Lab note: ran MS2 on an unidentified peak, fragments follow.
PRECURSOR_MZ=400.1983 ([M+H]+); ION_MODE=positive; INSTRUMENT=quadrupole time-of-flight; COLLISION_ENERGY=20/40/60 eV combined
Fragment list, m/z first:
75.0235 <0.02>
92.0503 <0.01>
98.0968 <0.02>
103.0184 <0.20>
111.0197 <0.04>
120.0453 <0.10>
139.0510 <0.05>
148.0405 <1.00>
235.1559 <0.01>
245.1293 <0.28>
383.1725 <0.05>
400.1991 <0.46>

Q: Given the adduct [M+H]+, what is the neutral mass? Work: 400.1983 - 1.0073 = 399.1910 Da.
We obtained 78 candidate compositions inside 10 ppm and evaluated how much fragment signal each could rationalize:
C20H25N5O4 +0.9 ppm, 100%
C17H26FN5O5 -1.9 ppm, 100%
C15H26ClN9O2 +3.1 ppm, 100%
C18H30N3O5P -3.2 ppm, 100%
Rather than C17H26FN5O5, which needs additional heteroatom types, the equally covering C20H25N5O4 is selected (+0.9 ppm, RDBE 11).
Annotated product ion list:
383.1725 C20H23N4O4+, loss of ammonia (H3N)
245.1293 C14H17N2O2+, loss of C6H9N3O2
148.0405 C8H6NO2+, loss of C12H20N4O2
139.0510 C6H7N2O2+, loss of C14H19N3O2
120.0453 C7H6NO+, loss of C13H20N4O3
111.0197 C4H3N2O2+, loss of C16H23N3O2
103.0184 C7H3O+, loss of C13H23N5O3
For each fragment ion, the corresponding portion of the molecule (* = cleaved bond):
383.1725 *C(=O)c1ccc(C(=O)N2CCC(NC(=O)c3cc(OCC)[nH]n3)C(C)C2)cc1
245.1293 *C1CCN(C(=O)c2ccc(C(N)=O)cc2)CC1C
148.0405 *C(=O)c1ccc(C(N)=O)cc1
139.0510 *C(=O)c1cc(OCC)[nH]n1
The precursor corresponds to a C20H25N5O4 species with structure CCOc1cc(C(=O)NC2CCN(C(=O)c3ccc(C(N)=O)cc3)CC2C)n[nH]1.
